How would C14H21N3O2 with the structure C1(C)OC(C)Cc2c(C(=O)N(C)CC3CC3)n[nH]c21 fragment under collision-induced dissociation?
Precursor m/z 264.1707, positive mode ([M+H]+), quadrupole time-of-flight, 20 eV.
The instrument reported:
135.0565 4 = C7H7N2O+ / 179.0820 100 = C9H11N2O2+ / 192.1139 7 = C10H14N3O+ / 210.1241 92 = C10H16N3O2+ / 222.1246 8 = C11H16N3O2+ / 264.1713 47 = C14H22N3O2+
Ion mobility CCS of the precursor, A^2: 162.7
